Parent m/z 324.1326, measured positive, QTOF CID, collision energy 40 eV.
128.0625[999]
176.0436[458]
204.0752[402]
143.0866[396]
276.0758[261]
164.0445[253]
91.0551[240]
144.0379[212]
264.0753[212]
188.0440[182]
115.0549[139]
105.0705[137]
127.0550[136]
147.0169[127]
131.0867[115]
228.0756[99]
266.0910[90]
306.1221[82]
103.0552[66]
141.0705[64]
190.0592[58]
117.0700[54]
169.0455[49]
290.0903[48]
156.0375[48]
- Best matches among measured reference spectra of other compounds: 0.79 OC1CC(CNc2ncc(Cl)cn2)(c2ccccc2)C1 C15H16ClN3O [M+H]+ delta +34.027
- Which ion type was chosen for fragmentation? [M+H]+
- Possible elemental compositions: C16H16F3N3O (+2.4 ppm), C10H21N5O5S (-3.1 ppm), C12H23FN3O2PS (+6.4 ppm), C11H19F2N5O2S (+8.0 ppm); 42 CHNOPSFCl formulas within 10 ppm
- Empirical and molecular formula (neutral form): C16H16F3N3O
- Molecule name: 2-methyl-6-phenyl-4-[4-(trifluoromethyl)pyrimidin-2-yl]morpholine
- Give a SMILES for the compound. CC1CN(c2nccc(C(F)(F)F)n2)CC(c2ccccc2)O1
